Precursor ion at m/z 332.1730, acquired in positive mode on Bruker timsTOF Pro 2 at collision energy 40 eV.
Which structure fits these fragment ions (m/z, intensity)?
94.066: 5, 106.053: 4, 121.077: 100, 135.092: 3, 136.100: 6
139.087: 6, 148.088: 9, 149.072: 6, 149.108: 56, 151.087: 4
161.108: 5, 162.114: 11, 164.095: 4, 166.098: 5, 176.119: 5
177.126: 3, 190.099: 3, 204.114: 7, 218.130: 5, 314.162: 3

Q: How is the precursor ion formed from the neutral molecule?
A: [M+H]+
Q: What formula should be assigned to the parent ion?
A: C16H22N5O3+
Q: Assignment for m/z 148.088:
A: C8H10N3+
Q: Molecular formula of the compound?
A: C16H21N5O3
Q: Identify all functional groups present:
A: amide; aniline nitrogen; pyridine; pyrazole
Q: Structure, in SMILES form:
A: CN(C)c1ccnc(C(=O)NC2COCC2Oc2cnn(C)c2)c1
